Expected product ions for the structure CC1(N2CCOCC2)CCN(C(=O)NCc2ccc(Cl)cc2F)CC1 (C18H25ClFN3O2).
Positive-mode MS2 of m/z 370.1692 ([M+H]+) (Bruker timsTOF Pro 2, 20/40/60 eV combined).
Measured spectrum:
82.0654 149 C5H8N+
88.0760 287 C4H10NO+
98.0967 304 C6H12N+
143.0066 296 C7H5ClF+
283.1018 999 C14H17ClFN2O+
370.1699 413 C18H26ClFN3O2+
